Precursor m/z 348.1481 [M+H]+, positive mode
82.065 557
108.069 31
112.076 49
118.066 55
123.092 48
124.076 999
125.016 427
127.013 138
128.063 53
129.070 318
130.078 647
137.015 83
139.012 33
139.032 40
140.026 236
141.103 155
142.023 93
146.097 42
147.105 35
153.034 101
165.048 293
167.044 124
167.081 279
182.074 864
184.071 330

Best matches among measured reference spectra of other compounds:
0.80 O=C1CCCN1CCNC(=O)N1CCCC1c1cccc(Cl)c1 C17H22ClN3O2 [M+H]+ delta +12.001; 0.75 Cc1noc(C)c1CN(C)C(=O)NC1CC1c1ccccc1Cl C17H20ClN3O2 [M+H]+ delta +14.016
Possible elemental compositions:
C14H23FN3O4P (-0.6 ppm), C9H24ClFN7O2P (+1.9 ppm), C18H22ClN3O2 (+2.2 ppm), C11H25NO11 (-5.6 ppm), C12H21N5O7 (-9.4 ppm); 66 CHNOPSFCl formulas within 10 ppm
So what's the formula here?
C18H22ClN3O2
Major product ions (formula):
182.074 C10H13ClN+; 130.078 C10H10+; 124.076 C7H10NO+
Assigned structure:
Cc1noc(C)c1CCNC(=O)NCC1(c2cccc(Cl)c2)CC1
Instrument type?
Bruker timsTOF Pro 2
CE:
40 eV
CCS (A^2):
171.8
